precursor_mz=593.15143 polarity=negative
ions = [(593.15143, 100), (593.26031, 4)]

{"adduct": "[M-H]-", "candidate_formulas": "C27H30O15 (+0.4 ppm), C19H29Cl2F5N10S (-1.3 ppm), C27H31ClN2O11 (-4.9 ppm); 450 CHNOPSFCl formulas within 5 ppm", "formula": "C27H30O15", "precursor_ion": "C27H29O15-", "instrument": "Orbitrap ID-X", "collision_energy": "NCE 20"}
